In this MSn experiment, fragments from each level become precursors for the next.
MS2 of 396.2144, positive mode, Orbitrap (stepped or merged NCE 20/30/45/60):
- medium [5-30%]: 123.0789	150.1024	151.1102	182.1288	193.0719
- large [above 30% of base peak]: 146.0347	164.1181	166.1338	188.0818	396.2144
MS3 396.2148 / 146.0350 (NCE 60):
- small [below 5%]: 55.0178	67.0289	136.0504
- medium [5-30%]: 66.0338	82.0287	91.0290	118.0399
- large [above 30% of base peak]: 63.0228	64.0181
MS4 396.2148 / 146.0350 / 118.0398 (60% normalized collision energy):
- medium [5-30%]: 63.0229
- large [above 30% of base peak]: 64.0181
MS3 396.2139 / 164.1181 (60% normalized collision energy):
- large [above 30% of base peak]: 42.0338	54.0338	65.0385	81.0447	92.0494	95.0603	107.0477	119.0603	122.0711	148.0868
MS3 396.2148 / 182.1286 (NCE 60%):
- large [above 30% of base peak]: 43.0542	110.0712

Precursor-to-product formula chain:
C20H26N7O2+, minus C13H22N4O gives C7H4N3O+, minus CO gives C6H4N3+
C20H26N7O2+, minus C11H12N4O2 gives C9H14N3+
C20H26N7O2+, minus C11H10N4O gives C9H16N3O+
Adduct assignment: [M+H]+. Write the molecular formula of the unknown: C20H25N7O2. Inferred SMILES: Cc1cc(N2CCCC(NC(=O)c3cnc4c(cnn4C(C)C)c3)C2=O)n(C)n1.
